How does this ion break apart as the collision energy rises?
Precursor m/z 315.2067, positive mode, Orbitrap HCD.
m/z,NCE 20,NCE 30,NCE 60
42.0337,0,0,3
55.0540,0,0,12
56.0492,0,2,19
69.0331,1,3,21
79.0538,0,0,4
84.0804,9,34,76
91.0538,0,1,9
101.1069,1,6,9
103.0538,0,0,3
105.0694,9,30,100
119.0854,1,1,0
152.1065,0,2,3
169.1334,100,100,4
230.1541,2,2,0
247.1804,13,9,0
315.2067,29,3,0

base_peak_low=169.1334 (C9H17N2O+); base_peak_high=105.0694 (C8H9+)
{"adduct": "[M+H]+", "formula": "C19H26N2O2", "smiles": "CC(CC(=O)N1CCC(NC(=O)C2CC2)CC1)c1ccccc1"}
